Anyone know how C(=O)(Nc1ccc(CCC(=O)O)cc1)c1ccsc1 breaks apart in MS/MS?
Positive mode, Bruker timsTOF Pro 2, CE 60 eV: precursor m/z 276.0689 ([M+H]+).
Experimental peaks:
77.0395: 3; 82.9962: 20; 91.0545: 5; 110.9907: 100; 117.0577: 4
